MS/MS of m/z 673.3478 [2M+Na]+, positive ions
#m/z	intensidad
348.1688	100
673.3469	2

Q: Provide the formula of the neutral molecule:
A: C19H23N3O2
Q: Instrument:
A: Bruker timsTOF Pro 2
Q: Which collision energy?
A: 20 eV
Q: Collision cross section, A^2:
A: 271.4
